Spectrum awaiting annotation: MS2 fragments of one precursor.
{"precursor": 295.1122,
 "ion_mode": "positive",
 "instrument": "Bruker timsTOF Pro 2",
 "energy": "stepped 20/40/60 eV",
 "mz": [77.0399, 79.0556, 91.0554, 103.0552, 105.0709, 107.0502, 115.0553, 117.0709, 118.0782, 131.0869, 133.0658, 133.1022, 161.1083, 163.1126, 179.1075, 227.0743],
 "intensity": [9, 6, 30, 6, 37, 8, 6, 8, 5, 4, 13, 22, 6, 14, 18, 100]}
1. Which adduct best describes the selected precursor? [M+H]+
2. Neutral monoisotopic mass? 294.1038
3. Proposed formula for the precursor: C14H19N2O3S+
4. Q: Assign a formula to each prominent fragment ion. 227.0743 C11H15O3S+; 163.1126 C11H15O+; 133.1022 C10H13+; 117.0709 C9H9+; 107.0502 C7H7O+; 91.0554 C7H7+; 79.0556 C6H7+; 77.0399 C6H5+
5. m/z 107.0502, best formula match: C7H7O+
6. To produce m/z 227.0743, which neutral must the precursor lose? C3H4N2
7. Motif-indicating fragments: 77.0399 = phenyl
8. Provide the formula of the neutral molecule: C14H18N2O3S
9. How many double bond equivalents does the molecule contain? 7
10. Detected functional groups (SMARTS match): methoxy, benzene ring, pyrazole
11. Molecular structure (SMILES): c1cnn(S(=O)(=O)c2ccc(OC)c(C(C)(C)C)c2)c1
12. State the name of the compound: 1-(3-tert-butyl-4-methoxybenzenesulfonyl)-1H-pyrazole
